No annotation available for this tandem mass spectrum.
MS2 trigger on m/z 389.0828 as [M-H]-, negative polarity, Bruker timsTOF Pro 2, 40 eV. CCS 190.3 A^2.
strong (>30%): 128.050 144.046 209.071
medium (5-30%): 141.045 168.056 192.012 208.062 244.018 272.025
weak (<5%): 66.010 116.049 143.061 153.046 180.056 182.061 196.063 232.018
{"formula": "C19H14N6O2S", "smiles": "N#Cc1ccc(Cn2cnc(NS(=O)(=O)c3cccc4cccnc34)n2)cc1"}
